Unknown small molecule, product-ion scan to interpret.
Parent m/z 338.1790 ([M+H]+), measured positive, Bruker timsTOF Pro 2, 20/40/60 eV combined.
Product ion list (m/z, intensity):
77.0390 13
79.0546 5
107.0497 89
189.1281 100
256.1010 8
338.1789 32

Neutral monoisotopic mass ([M+H]+): 338.1790 - 1.0073 = 337.1717 Da
10 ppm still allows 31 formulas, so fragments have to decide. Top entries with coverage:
C16H21F2N5O +0.9 ppm, 100%
C18H25ClFN3 -1.1 ppm, 100%
C18H27NO3S +1.7 ppm, 100%
C19H20FN5 +4.3 ppm, 100%
Same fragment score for C18H27NO3S and C19H20FN5; reported formula C18H27NO3S (error +1.7 ppm, RDBE 6).
Which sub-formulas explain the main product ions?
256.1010 C12H18NO3S+, loss of C6H10
189.1281 C13H17O+, loss of C5H11NO2S
107.0497 C7H7O+, loss of C11H21NO2S
79.0546 C6H7+, loss of C12H21NO3S
77.0390 C6H5+, loss of C12H23NO3S; phenyl
Portions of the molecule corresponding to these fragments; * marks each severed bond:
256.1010 *Oc1cccc(CNC2CCCS(=O)(=O)C2)c1
189.1281 *Cc1cccc(OC2CCCCC2)c1
107.0497 *Cc1cccc(O*)c1
79.0546 *c1cccc(*)c1
The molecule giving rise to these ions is O=S1(=O)CCCC(NCc2cccc(OC3CCCCC3)c2)C1 (C18H27NO3S).
Closely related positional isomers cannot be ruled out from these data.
